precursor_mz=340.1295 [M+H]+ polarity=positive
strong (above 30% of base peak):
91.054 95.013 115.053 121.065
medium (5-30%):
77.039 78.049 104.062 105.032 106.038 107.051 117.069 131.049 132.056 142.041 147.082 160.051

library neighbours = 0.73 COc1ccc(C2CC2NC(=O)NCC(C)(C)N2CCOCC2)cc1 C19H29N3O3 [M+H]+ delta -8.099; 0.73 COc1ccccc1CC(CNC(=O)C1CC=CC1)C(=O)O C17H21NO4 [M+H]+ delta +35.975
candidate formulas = C18H17N3O4 (+0.9 ppm), C13H20F3N3O2S (-1.8 ppm), C13H18ClN7O2 (+3.5 ppm), C17H20F2NO2P (+6.6 ppm), C14H23ClFNO5 (-7.8 ppm); 63 CHNOPSFCl formulas within 10 ppm
formula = C18H17N3O4
fragments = 121.065 C8H9O+, 115.053 C9H7+, 91.054 C7H7+
smiles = COc1ccc(C2CC2C(=O)NCc2noc(-c3ccco3)n2)cc1
instrument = Bruker timsTOF Pro 2
collision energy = 60 eV
ccs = 178.7
